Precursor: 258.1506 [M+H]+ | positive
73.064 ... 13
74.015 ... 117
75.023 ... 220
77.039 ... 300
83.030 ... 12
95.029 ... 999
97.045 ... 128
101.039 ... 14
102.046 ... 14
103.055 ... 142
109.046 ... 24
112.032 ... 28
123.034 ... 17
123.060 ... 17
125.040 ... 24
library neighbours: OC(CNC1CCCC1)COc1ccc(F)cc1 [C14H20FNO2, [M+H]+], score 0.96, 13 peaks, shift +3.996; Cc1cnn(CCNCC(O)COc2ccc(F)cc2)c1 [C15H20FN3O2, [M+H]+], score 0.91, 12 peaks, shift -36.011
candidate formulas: C6H20FN7OS (-0.3 ppm), C10H21F2NO4 (-2.1 ppm), C13H20FNO3 (+2.3 ppm), C9H19N7S (+4.1 ppm), C6H17F2N7O2 (+8.3 ppm); 11 CHNOPSFCl formulas within 10 ppm
formula: C13H20FNO3
precursor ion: C13H21FNO3+
fragments: 95.029 C6H4F+; 77.039 C6H5+; 75.023 C6H3+
diagnostic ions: 109.046 = fluorobenzyl, 77.039 = phenyl
smiles: CC(C)(CO)NCC(O)COc1ccc(F)cc1
name: 1-(4-fluorophenoxy)-3-[(1-hydroxy-2-methylpropan-2-yl)amino]propan-2-ol
instrument: Bruker timsTOF Pro 2
collision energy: 60 eV
ccs: 160.9
